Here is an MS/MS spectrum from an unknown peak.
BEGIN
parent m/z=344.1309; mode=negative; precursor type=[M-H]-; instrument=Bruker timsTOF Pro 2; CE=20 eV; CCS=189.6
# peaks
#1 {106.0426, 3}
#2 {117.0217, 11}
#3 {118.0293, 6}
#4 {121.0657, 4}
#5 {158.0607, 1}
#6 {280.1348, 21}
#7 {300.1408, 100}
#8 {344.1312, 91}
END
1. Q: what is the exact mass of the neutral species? 345.1376
2. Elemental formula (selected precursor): C19H19FNO4-
3. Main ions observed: 300.1408 C18H19FNO2-; 280.1348 C18H18NO2-; 121.0657 C8H9O-; 118.0293 C7H4NO-; 117.0217 C7H3NO-
4. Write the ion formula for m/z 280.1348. C18H18NO2-
5. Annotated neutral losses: CO2 (carbon dioxide) to 300.1408
6. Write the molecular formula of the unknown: C19H20FNO4
7. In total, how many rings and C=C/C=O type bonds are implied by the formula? 10
8. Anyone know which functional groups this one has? carboxylic acid, amide, methoxy, benzene ring, aryl fluoride
9. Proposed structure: COc1ccccc1CC(C)(C)NC(=O)c1ccc(C(=O)O)cc1F
